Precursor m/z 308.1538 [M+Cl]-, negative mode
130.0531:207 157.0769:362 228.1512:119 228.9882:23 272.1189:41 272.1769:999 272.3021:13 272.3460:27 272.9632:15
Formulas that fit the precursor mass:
C16H23N3O (+1.0 ppm), C14H28NO2P (-5.0 ppm), C11H23F4N3 (+5.8 ppm), C9H20FN9 (+6.7 ppm); 6 CHNOPSFCl formulas within 10 ppm
Based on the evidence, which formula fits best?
C16H23N3O
Which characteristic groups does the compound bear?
tertiary amine, benzene ring, morpholine, imidazole
Enter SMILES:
CC1CN(CCCc2nc3ccccc3[nH]2)CC(C)O1
Which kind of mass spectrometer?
Bruker timsTOF Pro 2
CE:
40 eV
CCS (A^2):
185.6
